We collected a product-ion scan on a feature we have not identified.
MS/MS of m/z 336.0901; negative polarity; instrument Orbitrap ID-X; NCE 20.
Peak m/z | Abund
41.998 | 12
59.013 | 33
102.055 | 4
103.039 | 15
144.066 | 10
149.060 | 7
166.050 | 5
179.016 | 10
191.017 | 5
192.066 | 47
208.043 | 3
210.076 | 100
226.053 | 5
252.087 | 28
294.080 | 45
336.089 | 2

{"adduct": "[M-H]-", "formula": "C16H19NO5S", "smiles": "CC(=O)OC(C)(C)C(=O)NCC(O)(c1ccco1)c1cccs1"}
